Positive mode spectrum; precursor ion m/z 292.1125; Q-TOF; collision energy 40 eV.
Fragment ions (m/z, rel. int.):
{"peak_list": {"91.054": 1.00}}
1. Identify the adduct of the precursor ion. [M+H]+
2. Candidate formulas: C14H17N3O2S (+3.7 ppm), C10H17N3O7 (-4.9 ppm), C13H19ClFNO3 (+5.1 ppm); 37 CHNOPSFCl formulas within 10 ppm
3. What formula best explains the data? C14H17N3O2S
4. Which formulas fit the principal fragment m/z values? 91.054 C7H7+
5. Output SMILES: O=c1[nH]nc(SCc2ccccc2)n1CC1CCCO1
